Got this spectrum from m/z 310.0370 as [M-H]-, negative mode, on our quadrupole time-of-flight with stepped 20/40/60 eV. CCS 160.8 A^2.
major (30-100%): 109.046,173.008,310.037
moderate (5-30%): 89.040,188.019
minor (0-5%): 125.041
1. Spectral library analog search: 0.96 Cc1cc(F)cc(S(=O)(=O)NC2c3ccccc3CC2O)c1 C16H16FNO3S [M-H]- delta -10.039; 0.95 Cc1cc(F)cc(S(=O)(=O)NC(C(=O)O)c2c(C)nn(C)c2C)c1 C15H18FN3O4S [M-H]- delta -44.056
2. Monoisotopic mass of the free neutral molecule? 311.0439
3. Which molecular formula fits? C11H12F3NO4S
4. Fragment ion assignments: 188.019 C7H7FNO2S-; 109.046 C7H6F-; 89.040 C7H5-
5. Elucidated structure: O=C(O)C(CC(F)F)NS(=O)(=O)c1ccc(C)c(F)c1
